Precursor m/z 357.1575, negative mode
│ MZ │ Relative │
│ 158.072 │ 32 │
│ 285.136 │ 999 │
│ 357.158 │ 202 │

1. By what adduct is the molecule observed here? [M-H]-
2. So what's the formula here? C18H22N4O4
3. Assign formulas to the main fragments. 285.136 C15H17N4O2-; 158.072 C9H8N3-
4. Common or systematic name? 3-{1-[2-methyl-4-(1H-1,2,4-triazol-1-yl)phenyl]-N-(oxan-4-yl)formamido}propanoic acid
5. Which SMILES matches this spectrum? Cc1cc(-n2cncn2)ccc1C(=O)N(CCC(=O)O)C1CCOCC1
6. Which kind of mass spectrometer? Bruker timsTOF Pro 2
7. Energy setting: 20 eV
8. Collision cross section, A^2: 190.8
